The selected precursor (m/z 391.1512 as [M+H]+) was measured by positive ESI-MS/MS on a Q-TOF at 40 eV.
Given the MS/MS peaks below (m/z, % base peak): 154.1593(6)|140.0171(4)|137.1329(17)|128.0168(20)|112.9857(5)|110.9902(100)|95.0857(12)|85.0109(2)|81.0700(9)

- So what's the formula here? C20H26N2O2S2
- Canonical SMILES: c1csc(C(=O)NCC2(C)CC(NC(=O)c3cccs3)CC(C)(C)C2)c1
- Chemical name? N-{[1,3,3-trimethyl-5-(thiophene-2-amido)cyclohexyl]methyl}thiophene-2-carboxamide
